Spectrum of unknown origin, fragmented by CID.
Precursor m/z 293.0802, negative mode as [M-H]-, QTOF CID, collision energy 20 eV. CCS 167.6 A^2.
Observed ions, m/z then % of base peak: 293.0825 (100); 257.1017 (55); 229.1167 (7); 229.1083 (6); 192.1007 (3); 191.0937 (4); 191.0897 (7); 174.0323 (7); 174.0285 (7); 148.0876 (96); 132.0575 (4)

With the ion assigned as [M-H]-, the free molecule has mass 293.0802 + 1.0073 = 294.0875.
formula_candidates=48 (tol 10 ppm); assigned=C13H15ClN4O2; error=-3.0 ppm; rdbe=8
Interpreting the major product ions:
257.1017 C13H13N4O2-, loss of hydrogen chloride (ClH)
229.1083 C12H13N4O-, loss of CHClO
191.0937 C9H11N4O-, loss of C4H3ClO
174.0323 C7H9ClNO2-, loss of C6H5N3
148.0876 C8H10N3-, loss of C5H4ClNO2
132.0575 C7H6N3-, loss of C6H8ClNO2
Thus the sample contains 1-(2-chlorofuran-3-carbonyl)-2-(5-methyl-1H-1,2,4-triazol-3-yl)piperidine (C13H15ClN4O2), drawn as Cc1nc(C2CCCCN2C(=O)c2ccoc2Cl)n[nH]1.
